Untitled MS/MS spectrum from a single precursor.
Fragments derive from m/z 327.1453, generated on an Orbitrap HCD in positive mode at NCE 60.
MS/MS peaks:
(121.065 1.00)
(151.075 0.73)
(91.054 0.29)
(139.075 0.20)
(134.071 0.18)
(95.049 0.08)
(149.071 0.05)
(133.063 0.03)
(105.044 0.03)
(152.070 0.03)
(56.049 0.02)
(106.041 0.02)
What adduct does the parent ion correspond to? [M+H]+. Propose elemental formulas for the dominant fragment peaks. 151.075 C9H11O2+; 139.075 C8H11O2+; 134.071 C7H8N3+; 121.065 C8H9O+; 91.054 C7H7+. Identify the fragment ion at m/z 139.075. C8H11O2+. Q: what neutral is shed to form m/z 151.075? C8H8N4O. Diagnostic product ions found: 121.065 = methoxybenzyl; 91.054 = benzyl/tropylium. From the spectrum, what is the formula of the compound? C17H18N4O3. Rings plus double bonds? 11. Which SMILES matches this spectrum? Cc1cn2nc(C(=O)NCc3ccc(OC)cc3OC)ccc2n1. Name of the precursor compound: N-[(2,4-dimethoxyphenyl)methyl]-2-methylimidazo[1,2-b]pyridazine-6-carboxamide.
